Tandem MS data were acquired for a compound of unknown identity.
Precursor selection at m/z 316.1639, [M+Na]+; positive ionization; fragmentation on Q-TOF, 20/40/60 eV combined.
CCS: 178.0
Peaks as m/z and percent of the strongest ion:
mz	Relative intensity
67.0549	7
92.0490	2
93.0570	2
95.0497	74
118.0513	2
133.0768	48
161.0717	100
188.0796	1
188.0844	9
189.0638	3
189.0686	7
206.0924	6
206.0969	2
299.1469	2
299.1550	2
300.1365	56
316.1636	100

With [M+Na]+ as the ion type, we get M = 316.1639 - 22.9892 = 293.1747.
Taking C15H23N3O3 from the 14 candidates at 10 ppm (+2.5 ppm error, RDBE 6).
Working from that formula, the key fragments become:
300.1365 C14H19N3NaO3+, loss of CH4
206.0924 C10H12N3O2+, loss of C5H11NaO
188.0844 C10H10N3O+, loss of C5H13NaO2
161.0717 C9H9N2O+, loss of C6H14NNaO2
95.0497 C6H7O+, loss of C9H16N3NaO2
67.0549 C5H7+, loss of C10H16N3NaO3
The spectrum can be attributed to 3-[1-(1,3,5-trimethyl-1H-pyrazole-4-carbonyl)piperidin-3-yl]propanoic acid, C15H23N3O3, Cc1nn(C)c(C)c1C(=O)N1CCCC(CCC(=O)O)C1.
